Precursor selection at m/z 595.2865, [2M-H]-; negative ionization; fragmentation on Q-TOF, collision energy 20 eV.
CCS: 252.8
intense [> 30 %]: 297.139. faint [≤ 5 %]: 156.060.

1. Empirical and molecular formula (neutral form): C13H22N4O2S
2. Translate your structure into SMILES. CC(C)Cc1nnc(NC(=O)NC2(C)CCOCC2)s1
